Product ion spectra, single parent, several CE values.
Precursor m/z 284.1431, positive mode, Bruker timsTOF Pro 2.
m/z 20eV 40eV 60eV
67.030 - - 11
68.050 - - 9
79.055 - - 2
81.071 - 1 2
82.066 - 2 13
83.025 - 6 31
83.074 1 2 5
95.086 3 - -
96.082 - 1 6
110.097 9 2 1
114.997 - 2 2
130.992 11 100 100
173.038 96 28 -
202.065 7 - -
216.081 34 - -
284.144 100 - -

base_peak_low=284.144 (C13H22N3O2S+); base_peak_high=130.992 (C3H3N2O2S+)
Question: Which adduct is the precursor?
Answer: [M+H-H2O]+
Question: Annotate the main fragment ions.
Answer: 216.081 C8H14N3O2S+; 173.038 C6H9N2O2S+; 130.992 C3H3N2O2S+; 82.066 C5H8N+; 67.030 C3H3N2+
Question: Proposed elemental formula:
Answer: C13H23N3O3S
Question: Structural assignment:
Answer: S(=O)(=O)(c1cnn(C(C)C)c1)N1CCCC(C)(O)CC1
